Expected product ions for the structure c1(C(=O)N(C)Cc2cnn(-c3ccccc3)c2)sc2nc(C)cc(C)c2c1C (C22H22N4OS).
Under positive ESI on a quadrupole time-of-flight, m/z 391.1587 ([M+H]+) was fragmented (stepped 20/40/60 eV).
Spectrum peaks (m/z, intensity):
<mz_values>77.039 117.058 128.050 130.066 132.081 144.081 157.077 176.054 178.065 204.048 206.051 233.075 235.091 391.159</mz_values>
<intensity_values>2 3 5 6 2 11 34 45 12 38 3 7 15 100</intensity_values>
<annotation>"C6H5+" "" "C9H6N+" "" "" "" "C10H9N2+" "C10H10NS+" "" "C11H10NOS+" "" "C12H13N2OS+" "C12H15N2OS+" "C22H23N4OS+"</annotation>
Collision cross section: 195.2
